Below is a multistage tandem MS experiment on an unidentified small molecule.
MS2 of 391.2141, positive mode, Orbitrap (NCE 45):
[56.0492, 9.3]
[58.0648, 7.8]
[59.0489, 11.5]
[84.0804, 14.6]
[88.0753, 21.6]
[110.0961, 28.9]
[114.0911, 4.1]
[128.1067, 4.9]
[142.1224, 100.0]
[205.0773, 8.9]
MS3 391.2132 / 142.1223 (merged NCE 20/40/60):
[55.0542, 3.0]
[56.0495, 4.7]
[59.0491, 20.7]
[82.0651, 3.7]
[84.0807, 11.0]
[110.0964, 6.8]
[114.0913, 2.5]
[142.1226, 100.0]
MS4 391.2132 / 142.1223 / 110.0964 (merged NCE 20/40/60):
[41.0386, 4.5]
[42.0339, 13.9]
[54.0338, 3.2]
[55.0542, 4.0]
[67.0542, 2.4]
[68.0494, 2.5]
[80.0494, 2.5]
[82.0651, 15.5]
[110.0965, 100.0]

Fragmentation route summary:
C20H28FN4O3+, minus C12H12FN3O2 gives C8H16NO+, minus CH4O gives C7H12N+
Adduct: [M+H]+
Formula: C20H27FN4O3
Smiles: COCCN1CCCC1CNC(=O)CCc1nc(-c2ccc(C)c(F)c2)no1
